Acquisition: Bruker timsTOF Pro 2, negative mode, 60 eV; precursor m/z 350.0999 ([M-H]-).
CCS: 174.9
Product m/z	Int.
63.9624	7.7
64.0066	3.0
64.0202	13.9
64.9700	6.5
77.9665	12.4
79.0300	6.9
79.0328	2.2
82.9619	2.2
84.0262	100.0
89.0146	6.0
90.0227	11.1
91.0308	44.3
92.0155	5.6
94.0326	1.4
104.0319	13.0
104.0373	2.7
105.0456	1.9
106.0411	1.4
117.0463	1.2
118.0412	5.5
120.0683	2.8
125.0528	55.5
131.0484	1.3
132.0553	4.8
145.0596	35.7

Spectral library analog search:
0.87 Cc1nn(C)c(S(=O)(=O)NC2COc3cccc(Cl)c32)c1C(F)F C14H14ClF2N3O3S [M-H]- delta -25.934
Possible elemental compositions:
C12H18FN3O8 (-1.8 ppm), C13H19F2N3O4S (+2.1 ppm), C14H22ClNO7 (-3.7 ppm); 93 CHNOPSFCl formulas within 10 ppm
Empirical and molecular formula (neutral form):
C13H19F2N3O4S
Functional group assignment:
carboxylic acid, sulfonamide, piperidine, pyrazole
Structure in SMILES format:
O=C(O)CC1CCCN(S(=O)(=O)c2c(C(F)F)c(C)nn2C)C1
